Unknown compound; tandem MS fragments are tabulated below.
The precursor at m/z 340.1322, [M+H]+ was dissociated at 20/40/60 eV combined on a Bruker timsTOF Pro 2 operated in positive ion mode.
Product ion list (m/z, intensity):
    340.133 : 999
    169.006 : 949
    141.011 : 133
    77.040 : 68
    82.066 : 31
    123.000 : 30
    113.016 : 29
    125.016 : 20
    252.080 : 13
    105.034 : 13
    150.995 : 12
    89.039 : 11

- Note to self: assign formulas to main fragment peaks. 169.006 C8H6ClO2+, 141.011 C7H6ClO+, 123.000 C7H4Cl+, 82.066 C5H8N+, 77.040 C6H5+
- Substructure-indicative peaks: 125.016 = chlorobenzyl; 77.040 = phenyl
- Predicted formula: C17H22ClNO4
- Number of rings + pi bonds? 7
- Substructures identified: carboxylic acid, tertiary amine, benzene ring, piperidine, aryl chloride
- Which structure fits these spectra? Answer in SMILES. O=C(O)c1ccc(Cl)c(CN2CCC(OC3CCOC3)CC2)c1
